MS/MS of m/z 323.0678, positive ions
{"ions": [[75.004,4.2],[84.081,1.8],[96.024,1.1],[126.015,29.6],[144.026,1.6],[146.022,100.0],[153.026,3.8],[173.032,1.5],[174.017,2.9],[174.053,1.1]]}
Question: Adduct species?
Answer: [M+H]+
Question: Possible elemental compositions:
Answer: C12H13F3N2O3S (+1.9 ppm), C13H14F3O4P (+7.3 ppm), C12H16ClF5S (+7.4 ppm), C9H15Cl2F3N4O (+9.4 ppm); 95 CHNOPSFCl formulas within 10 ppm
Question: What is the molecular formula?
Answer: C12H13F3N2O3S
Question: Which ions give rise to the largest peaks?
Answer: 153.026 C7H3F2N2+, 146.022 C6H3F3N+, 126.015 C6H2F2N+
Question: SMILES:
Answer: CC1C(NC(=O)c2cccc(C(F)(F)F)n2)CCS1(=O)=O
Question: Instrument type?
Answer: Bruker timsTOF Pro 2
Question: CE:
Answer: 60 eV
Question: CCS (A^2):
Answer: 166.6
